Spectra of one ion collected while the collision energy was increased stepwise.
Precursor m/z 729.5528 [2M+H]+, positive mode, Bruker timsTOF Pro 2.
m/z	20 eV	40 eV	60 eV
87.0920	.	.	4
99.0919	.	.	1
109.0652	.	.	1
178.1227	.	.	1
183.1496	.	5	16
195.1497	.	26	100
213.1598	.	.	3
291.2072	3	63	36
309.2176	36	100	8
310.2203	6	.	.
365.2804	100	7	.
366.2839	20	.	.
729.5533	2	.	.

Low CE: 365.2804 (C21H37N2O3+) most intense. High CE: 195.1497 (C11H19N2O+) most intense.
Q: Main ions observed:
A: 365.2804 C21H37N2O3+, 309.2176 C17H29N2O3+, 291.2072 C17H27N2O2+, 195.1497 C11H19N2O+, 183.1496 C10H19N2O+
Q: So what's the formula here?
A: C21H36N2O3
Q: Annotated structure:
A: CC(C)(C)OC(=O)C1C(CNC2CCN(C(=O)C3CCCC3)C2)C1(C)C
